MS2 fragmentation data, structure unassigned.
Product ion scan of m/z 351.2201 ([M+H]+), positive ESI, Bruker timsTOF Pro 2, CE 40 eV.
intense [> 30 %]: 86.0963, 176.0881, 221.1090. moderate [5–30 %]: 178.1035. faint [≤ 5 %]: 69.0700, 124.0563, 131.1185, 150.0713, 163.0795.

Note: [M+H]+ assumed; M = 351.2201 - 1.0073 = 350.2128 Da.
Within 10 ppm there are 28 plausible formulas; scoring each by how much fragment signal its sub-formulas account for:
C18H27FN4O2 +2.9 ppm, 82%
C11H24F2N10O +7.3 ppm, 49%
C13H30N6O3S +8.0 ppm, 49%
C23H27FN2 -8.6 ppm, 36%
Highest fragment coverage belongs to C18H27FN4O2, which deviates by +2.9 ppm and has RDBE 7.
Main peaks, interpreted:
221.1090 C12H14FN2O+, loss of C6H14N2O
178.1035 C11H13FN+, loss of C7H15N3O2
176.0881 C11H11FN+, loss of C7H17N3O2
124.0563 C7H7FN+, loss of C11H21N3O2
86.0963 C5H12N+, loss of C13H16FN3O2
Here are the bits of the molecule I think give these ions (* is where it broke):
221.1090 *C(=O)NCC1CCN(c2ccc(F)cc2)C1
178.1035 *CC1CCN(c2ccc(F)cc2)C1
176.0881 *CC1CCN(c2ccc(F)cc2)C1
86.0963 *NC(*)C(C)(C)C
Identity: (2S)-2-[({[1-(4-fluorophenyl)pyrrolidin-3-yl]methyl}carbamoyl)amino]-3,3-dimethylbutanamide, C18H27FN4O2, structure CC(C)(C)C(NC(=O)NCC1CCN(c2ccc(F)cc2)C1)C(N)=O.
